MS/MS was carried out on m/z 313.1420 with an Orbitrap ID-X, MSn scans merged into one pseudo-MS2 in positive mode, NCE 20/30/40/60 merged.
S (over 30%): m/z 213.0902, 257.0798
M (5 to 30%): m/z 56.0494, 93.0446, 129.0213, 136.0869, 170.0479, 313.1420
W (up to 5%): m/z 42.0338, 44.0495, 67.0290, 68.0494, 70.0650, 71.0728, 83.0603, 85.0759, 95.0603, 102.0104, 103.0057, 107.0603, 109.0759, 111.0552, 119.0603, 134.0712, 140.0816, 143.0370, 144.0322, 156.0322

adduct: [M+H]+
neutral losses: C4H8 (butene) to 257.0798; C5H8O2 (a Boc group, as isobutene + CO2) to 213.0902
formula: C14H21ClN4O2
smiles: Cc1nc(Cl)cc(N2CCN(C(=O)OC(C)(C)C)CC2)n1
